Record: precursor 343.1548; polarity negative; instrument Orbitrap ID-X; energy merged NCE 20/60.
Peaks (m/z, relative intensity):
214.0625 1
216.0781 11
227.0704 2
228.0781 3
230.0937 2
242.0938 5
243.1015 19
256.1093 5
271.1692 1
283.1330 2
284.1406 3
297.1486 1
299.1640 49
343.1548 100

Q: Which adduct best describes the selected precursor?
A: [M-H]-
Q: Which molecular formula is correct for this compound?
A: C20H24O5
Q: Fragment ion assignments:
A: 299.1640 C19H23O3-; 284.1406 C18H20O3-; 256.1093 C16H16O3-; 243.1015 C15H15O3-; 242.0938 C15H14O3-; 216.0781 C13H12O3-
Q: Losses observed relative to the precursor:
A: CO2 (carbon dioxide) to 299.1640
Q: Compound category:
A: Lipids and lipid-like molecules > Prenol lipids > Terpene lactones
Q: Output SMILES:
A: C1(=O)c2cc(C(C)C)c(O)c(O)c2C23CCCC(C)(C)C2C1OC3=O
Q: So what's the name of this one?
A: Galdosol
Q: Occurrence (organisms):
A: Salvia canariensis, Salvia officinalis, Salvia mellifera and others
